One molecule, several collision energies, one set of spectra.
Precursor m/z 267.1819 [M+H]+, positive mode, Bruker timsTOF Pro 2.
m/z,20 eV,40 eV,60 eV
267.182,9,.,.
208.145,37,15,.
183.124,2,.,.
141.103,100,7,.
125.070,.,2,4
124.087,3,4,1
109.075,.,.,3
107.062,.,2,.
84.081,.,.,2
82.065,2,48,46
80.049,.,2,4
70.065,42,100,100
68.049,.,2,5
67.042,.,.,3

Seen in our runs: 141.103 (C7H13N2O+) tops the low-energy scan, 70.065 (C4H8N+) tops the high-energy scan.
- Major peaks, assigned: 208.145 C11H18N3O+; 141.103 C7H13N2O+; 82.065 C5H8N+; 70.065 C4H8N+
- Which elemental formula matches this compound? C13H22N4O2
- Compound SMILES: CNC(=O)C1CCCN1Cc1noc(CCCC)n1
